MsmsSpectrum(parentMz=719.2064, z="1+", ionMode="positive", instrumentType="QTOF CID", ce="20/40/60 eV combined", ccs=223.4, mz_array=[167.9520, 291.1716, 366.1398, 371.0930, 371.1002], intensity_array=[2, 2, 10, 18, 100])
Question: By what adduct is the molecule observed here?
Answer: [2M+Na]+
Question: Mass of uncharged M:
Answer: 348.1097
Question: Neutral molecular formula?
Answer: C15H16F4N2O3
Question: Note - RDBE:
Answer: 7
